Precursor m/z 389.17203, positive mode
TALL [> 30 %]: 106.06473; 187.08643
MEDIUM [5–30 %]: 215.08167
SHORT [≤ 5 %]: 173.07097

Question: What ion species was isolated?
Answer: [M+H]+
Question: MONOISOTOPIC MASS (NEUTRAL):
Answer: 388.1648
Question: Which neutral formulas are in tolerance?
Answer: C21H20N6O2 (-0.1 ppm), C14H25F4N4O2P (-1.0 ppm), C20H30ClFO2S (+2.2 ppm); 54 CHNOPSFCl formulas within 5 ppm
Question: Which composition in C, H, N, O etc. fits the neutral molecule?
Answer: C21H20N6O2
Question: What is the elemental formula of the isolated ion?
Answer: C21H21N6O2+
Question: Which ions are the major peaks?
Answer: 215.08167 C12H11N2O2+; 187.08643 C11H11N2O+; 106.06473 C7H8N+
Question: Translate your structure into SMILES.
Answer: O=C(CCCc1nc(=O)c2ccccc2[nH]1)Nc1ccc(Cn2cncn2)cc1
Question: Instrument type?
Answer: Orbitrap ID-X
Question: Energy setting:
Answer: NCE 60%
